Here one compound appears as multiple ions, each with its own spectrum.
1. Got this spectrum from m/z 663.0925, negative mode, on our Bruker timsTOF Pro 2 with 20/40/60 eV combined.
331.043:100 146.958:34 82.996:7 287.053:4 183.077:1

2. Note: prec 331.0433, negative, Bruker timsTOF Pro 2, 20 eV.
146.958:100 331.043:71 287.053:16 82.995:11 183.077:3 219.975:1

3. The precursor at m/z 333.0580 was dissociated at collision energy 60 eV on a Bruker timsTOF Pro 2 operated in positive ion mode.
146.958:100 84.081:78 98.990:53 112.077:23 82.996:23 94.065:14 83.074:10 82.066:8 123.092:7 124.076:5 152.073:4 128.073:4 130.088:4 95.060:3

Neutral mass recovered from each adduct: 332.0499 from 663.0925 as [2M-H]-, 332.0506 from 331.0433 as [M-H]-, 332.0507 from 333.0580 as [M+H]+.
formula: C12H16N2O5S2
fragments: from the [M-H]- precursor, 287.053 C11H15N2O3S2-; 183.077 C8H11N2O3-; 146.958 C4H3O2S2-; 82.995 C4H3S-
smiles: O=C(O)C1CCCN(C(=O)CNS(=O)(=O)c2cccs2)C1
name: 1-[2-(thiophene-2-sulfonamido)acetyl]piperidine-3-carboxylic acid
